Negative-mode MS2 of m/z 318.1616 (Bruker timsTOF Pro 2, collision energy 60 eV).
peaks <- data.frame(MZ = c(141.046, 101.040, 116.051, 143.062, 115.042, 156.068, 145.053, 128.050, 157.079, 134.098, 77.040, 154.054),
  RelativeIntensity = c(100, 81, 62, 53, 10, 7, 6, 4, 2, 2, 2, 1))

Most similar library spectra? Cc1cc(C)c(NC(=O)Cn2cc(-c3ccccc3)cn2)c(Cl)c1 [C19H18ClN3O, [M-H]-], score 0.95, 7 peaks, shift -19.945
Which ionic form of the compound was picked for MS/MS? [M-H]-
Formula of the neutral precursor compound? C20H21N3O
Which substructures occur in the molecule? amide; benzene ring; pyrazole
Resolved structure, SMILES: CCc1cccc(C)c1NC(=O)Cn1cc(-c2ccccc2)cn1
